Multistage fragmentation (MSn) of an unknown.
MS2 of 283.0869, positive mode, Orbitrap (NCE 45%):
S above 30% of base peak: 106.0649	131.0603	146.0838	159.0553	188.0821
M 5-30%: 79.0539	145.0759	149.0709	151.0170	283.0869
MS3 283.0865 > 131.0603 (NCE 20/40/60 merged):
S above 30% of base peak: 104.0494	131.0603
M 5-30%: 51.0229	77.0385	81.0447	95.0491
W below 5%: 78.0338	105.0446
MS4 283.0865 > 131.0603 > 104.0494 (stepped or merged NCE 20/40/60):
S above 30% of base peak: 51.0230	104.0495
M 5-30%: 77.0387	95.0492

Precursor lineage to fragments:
C11H15N4O3S+ -(C3H8N2O3S)-> C8H7N2+ -(CHN)-> C7H6N+
adduct: [M+H]+
formula: C11H14N4O3S
smiles: n1cc2ccc(C(=O)NCCS(N)(=O)=O)c(C)n2c1
